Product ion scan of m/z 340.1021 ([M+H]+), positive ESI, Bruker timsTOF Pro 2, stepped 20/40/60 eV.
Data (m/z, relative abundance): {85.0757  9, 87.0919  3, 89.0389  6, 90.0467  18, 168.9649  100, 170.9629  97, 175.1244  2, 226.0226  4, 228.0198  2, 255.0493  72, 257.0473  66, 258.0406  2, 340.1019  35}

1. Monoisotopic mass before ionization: 339.0946
2. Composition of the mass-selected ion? C15H23BrN3O+
3. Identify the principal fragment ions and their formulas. 255.0493 C11H16BrN2+, 226.0226 C10H13BrN+, 168.9649 C7H6Br+, 90.0467 C7H6+, 89.0389 C7H5+, 85.0757 C4H9N2+
4. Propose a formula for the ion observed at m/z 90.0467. C7H6+
5. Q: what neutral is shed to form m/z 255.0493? C4H7NO
6. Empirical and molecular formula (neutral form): C15H22BrN3O
7. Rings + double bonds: 6
8. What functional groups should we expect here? amide, primary amine, tertiary amine, benzene ring, piperazine, aryl bromide
9. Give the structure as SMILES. CCC(N)C(=O)N1CCN(Cc2ccc(Br)cc2)CC1
